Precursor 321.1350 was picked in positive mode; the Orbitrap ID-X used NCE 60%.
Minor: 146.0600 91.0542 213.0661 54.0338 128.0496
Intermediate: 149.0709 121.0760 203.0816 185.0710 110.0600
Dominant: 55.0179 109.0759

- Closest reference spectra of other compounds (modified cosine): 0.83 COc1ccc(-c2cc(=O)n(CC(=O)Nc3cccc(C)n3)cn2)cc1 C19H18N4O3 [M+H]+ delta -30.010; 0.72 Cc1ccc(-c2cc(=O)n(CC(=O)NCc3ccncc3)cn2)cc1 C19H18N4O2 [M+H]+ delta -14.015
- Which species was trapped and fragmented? [M+H]+
- Formula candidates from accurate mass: C12H21ClF4N2O (-0.4 ppm), C18H16N4O2 (+1.2 ppm), C7H19ClF2N8O2 (-3.2 ppm), C13H17ClN8 (+3.9 ppm), C17H21ClN2O2 (-4.5 ppm); 25 CHNOPSFCl formulas within 5 ppm
- Top-ranked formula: C18H16N4O2
- Major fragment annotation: 213.0661 C12H9N2O2+; 185.0710 C11H9N2O+; 149.0709 C8H9N2O+; 121.0760 C7H9N2+; 109.0759 C6H9N2+
- How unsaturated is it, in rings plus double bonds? 13
- What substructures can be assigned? amide; benzene ring; pyridine; pyrimidine
- Structure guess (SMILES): Cc1cccnc1NC(=O)Cn1cnc(-c2ccccc2)cc1=O
